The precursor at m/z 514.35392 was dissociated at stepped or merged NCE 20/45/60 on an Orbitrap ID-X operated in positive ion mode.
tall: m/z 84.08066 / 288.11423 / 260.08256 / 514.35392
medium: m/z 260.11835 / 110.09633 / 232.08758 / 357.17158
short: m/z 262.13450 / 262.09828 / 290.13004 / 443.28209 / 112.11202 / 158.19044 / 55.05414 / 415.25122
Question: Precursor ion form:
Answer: [M+H]+
Question: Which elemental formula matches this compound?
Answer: C32H43N5O
Question: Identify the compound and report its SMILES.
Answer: CC(C)CCN(CCC(C)C)C(=O)c1ccc2nc(-c3ccc(C#N)cc3)c(CCCN3CCCC3)n2c1
